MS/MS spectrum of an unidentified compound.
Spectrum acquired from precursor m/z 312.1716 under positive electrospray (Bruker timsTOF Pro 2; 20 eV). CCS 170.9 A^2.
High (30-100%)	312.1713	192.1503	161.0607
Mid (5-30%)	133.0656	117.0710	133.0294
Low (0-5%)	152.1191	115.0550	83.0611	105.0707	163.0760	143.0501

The [M+H]+ assignment implies a neutral mass of 312.1716 - 1.0073 = 311.1643 Da.
26 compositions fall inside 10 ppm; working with C18H21N3O2 (+3.0 ppm; RDBE 10).
Identify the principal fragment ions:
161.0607 C10H9O2+, loss of C8H13N3
152.1191 C8H14N3+, loss of C10H8O2
133.0656 C9H9O+, loss of C9H13N3O
133.0294 C8H5O2+, loss of C10H17N3
117.0710 C9H9+, loss of C9H13N3O2
Possible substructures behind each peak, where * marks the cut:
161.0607 *C(=O)c1ccccc1OC1CC1
152.1191 *N1CCC(c2nccn2C)C1
133.0656 *c1ccccc1OC1CC1
Match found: C18H21N3O2 / c1(C(=O)N2CCC(c3nccn3C)C2)ccccc1OC1CC1
